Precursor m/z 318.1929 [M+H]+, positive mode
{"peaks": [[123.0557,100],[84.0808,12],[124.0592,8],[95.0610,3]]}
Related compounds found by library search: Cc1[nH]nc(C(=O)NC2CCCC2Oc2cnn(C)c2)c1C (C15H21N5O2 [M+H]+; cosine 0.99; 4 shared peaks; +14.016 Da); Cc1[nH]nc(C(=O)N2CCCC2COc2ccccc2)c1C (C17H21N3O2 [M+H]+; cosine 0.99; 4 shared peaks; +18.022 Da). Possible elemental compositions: C16H23N5O2 (+1.4 ppm), C14H28N3O3P (-3.8 ppm), C11H23F4N5O (+5.5 ppm), C16H28FNO2S (+9.9 ppm); 15 CHNOPSFCl formulas within 10 ppm. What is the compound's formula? C16H23N5O2. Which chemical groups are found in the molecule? amide; pyrazole. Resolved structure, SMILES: c1nn(CC)cc1OC1CCCC1NC(=O)c1n[nH]c(C)c1C. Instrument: Bruker timsTOF Pro 2. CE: 60 eV. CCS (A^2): 177.8.
